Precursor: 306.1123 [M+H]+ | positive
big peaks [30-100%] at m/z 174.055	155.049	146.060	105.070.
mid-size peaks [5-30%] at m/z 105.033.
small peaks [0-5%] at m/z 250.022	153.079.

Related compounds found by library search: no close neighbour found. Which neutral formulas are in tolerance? C19H15NO3 (-0.6 ppm), C7H15F4N7S (+1.5 ppm), C14H24ClNS2 (+3.8 ppm); 24 CHNOPSFCl formulas within 5 ppm. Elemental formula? C19H15NO3. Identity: 4-(acetylamino)phenyl 1-naphthoate. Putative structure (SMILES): CC(=O)Nc1ccc(OC(=O)c2cccc3ccccc23)cc1. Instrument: Orbitrap ID-X. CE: NCE 30.
